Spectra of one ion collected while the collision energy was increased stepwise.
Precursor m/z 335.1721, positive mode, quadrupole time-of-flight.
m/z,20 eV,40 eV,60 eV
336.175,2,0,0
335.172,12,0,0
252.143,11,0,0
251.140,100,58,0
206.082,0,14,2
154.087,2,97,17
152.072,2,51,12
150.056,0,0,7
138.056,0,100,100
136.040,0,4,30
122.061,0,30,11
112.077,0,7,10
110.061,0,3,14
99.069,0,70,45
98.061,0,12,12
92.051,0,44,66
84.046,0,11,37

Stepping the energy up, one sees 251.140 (C13H19N2O3+) lose its lead to 138.056 (C7H8NO2+).
{"adduct": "[M+H]+", "fragments": "251.140 C13H19N2O3+; 206.082 C11H12NO3+; 154.087 C8H12NO2+; 152.072 C8H10NO2+; 138.056 C7H8NO2+; 136.040 C7H6NO2+; 122.061 C7H8NO+; 110.061 C6H8NO+", "formula": "C16H22N4O4", "smiles": "c1(CN2CCOC(C)C2c2nc(C)no2)nccc(OC)c1OC"}
